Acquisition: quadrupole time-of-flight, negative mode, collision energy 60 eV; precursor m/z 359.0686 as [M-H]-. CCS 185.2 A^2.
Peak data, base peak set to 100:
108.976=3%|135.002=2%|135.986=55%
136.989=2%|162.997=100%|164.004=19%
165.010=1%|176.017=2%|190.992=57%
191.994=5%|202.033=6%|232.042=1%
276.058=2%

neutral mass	360.0755
formula	C15H15F3N2O3S
fragments	190.992 C8H3N2O2S-; 162.997 C7H3N2OS-
smiles	c1(OCC(F)(F)F)ccc2nc(NC(=O)C3CCOCC3)sc2c1
name	N-[6-(2,2,2-trifluoroethoxy)-1,3-benzothiazol-2-yl]oxane-4-carboxamide
